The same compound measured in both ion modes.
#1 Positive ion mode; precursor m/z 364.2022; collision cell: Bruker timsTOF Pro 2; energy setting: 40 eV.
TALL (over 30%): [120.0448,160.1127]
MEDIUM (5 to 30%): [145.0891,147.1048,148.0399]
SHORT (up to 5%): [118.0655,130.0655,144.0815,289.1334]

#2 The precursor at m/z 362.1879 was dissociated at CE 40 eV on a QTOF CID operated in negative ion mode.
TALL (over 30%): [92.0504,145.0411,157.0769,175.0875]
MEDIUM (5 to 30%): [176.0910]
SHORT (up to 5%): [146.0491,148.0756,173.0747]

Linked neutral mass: 363.1949 from 364.2022 as [M+H]+; 363.1952 from 362.1879 as [M-H]-
Which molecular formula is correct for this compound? C22H25N3O2
Note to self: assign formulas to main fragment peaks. from the [M+H]+ precursor, 160.1127 C11H14N+; 148.0399 C8H6NO2+; 147.1048 C10H13N+; 145.0891 C10H11N+; 120.0448 C7H6NO+
Proposed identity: N-cyclopropyl-2-{2-[(5,6,7,8-tetrahydronaphthalen-1-yl)amino]acetamido}benzamide
Structure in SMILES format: N(C(=O)CNc1cccc2c1CCCC2)c1ccccc1C(=O)NC1CC1
